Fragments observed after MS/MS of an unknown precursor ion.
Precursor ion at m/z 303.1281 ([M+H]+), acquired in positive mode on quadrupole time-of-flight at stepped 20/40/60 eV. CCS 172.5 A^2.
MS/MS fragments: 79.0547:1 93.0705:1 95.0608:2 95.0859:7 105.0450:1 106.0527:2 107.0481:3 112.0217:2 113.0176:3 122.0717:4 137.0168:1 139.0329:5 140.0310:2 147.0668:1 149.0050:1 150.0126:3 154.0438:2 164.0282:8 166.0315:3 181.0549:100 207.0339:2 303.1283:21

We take [M+H]+, so the intact neutral weighs 303.1281 - 1.0073 = 302.1208 Da.
Accurate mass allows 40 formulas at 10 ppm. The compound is C15H18N4OS (+2.3 ppm, 9 rings plus double bonds).
Annotated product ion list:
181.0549 C7H9N4S+, loss of C8H10O
166.0315 C8H8NOS+, loss of C7H11N3
164.0282 C7H6N3S+, loss of C8H13NO
150.0126 C6H4N3S+, loss of C9H15NO
95.0859 C7H11+, loss of C8H8N4OS
Annotation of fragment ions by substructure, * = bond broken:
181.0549 *Nc1nc(-c2cnn(C)c2)cs1
164.0282 *c1nc(-c2cnn(C)c2)cs1
150.0126 *c1nc(-c2cnn(*)c2)cs1
95.0859 *C(CC=C)CC=C
It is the C15H18N4OS compound drawn as C=CCC(CC=C)C(=O)Nc1nc(-c2cnn(C)c2)cs1.
